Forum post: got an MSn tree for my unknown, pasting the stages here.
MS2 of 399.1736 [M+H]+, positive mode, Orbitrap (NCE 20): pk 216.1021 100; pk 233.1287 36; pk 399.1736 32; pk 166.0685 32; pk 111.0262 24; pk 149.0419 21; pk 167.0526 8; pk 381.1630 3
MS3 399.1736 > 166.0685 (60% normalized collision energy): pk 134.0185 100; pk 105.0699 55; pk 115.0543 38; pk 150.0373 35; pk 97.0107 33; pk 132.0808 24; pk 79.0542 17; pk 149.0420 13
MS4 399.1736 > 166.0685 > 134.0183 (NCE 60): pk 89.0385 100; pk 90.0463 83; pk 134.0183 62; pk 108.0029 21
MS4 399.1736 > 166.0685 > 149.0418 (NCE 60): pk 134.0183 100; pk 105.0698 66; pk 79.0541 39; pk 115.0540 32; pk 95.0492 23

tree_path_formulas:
C22H27N2O3S+ -(C13H15NO3)-> C9H12NS+ -(CH6N)-> C8H6S+
C22H27N2O3S+ -(C13H15NO3)-> C9H12NS+ -(H3N)-> C9H9S+
- Chemical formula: C22H26N2O3S
- Any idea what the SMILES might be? O=C1CCCCN1Cc1ccc(C(=O)NCC2(C)OCCc3sccc32)cc1
